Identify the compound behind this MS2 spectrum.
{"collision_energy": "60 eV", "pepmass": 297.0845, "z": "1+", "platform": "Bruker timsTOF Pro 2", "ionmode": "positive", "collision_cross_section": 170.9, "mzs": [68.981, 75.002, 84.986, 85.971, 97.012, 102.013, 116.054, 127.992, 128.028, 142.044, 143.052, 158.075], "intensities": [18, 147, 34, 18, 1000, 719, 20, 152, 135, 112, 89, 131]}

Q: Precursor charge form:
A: [M+H]+
Q: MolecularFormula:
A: C12H16N4OS2
Q: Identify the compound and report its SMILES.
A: CC(C)(C)c1nnc(NC(=O)NCc2cccs2)s1
